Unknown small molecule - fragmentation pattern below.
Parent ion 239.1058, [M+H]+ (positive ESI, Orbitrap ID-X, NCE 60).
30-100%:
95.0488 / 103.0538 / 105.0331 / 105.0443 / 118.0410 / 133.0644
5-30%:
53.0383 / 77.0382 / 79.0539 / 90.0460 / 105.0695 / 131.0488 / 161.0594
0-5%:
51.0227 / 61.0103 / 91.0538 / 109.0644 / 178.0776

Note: [M+H]+ assumed; M = 239.1058 - 1.0073 = 238.0985 Da.
5 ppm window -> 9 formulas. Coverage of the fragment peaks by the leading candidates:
C6H12F2N6O2 -1.9 ppm, 89%
C9H11FN6O +2.9 ppm, 93%
C16H14O2 -3.6 ppm, 92%
Tied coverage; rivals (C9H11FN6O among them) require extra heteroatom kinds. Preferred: C16H14O2, -3.6 ppm, RDBE 10.
Product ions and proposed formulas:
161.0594 C10H9O2+, loss of benzene (C6H6)
133.0644 C9H9O+, loss of C7H6O
118.0410 C8H6O+, loss of C8H9O
105.0331 C7H5O+, loss of C9H10O; benzoyl
103.0538 C8H7+, loss of C8H8O2
95.0488 C6H7O+, loss of C10H8O
79.0539 C6H7+, loss of C10H8O2
Parts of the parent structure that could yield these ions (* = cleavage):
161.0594 *C(=O)C=Cc1ccc(OC)cc1
133.0644 *C=Cc1ccc(OC)cc1
118.0410 *C=Cc1ccc(O*)cc1
105.0331 *C(=O)c1ccccc1
Superclass/class: Linear 1,3-diarylpropanoids
It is 4-Methoxychalcone, C16H14O2; SMILES string COc1ccc(C=CC(=O)c2ccccc2)cc1.
